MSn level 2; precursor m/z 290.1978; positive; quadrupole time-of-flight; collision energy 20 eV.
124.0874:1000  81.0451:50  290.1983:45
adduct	[M+H]+
neutral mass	289.1903
candidate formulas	C15H23N5O (+0.9 ppm), C12H24FN5O2 (-3.0 ppm), C13H28N3O2P (-4.8 ppm), C10H23F4N5 (+5.4 ppm), C14H27NO5 (+5.5 ppm); 7 CHNOPSFCl formulas within 10 ppm
formula	C15H23N5O
smiles	c1cc(CN(C)CC2CCCOC2c2cnn(C)c2)n[nH]1
